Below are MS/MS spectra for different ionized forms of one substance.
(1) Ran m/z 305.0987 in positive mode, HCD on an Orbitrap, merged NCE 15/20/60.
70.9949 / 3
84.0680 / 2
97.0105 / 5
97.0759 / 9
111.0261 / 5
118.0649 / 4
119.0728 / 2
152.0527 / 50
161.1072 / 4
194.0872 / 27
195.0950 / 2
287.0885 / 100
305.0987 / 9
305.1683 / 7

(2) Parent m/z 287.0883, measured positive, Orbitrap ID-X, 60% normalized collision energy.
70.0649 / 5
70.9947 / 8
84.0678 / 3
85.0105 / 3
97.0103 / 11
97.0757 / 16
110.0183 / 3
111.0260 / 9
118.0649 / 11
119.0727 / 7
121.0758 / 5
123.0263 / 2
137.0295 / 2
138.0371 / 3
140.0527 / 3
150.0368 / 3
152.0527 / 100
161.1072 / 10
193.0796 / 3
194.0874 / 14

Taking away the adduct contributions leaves 304.0914 from 305.0987 as [M+H]+; 304.0916 from 287.0883 as [M+H-H2O]+.
Provide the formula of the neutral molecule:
C12H20N2O3S2
Which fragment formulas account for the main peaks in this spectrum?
from the [M+H]+ precursor, 287.0885 C12H19N2O2S2+; 194.0872 C10H14N2S+; 152.0527 C8H10NS+; 97.0759 C5H9N2+; 97.0105 C5H5S+
Best-matching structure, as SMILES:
CCS(=O)(=O)N1CCN(CC(O)c2cccs2)CC1
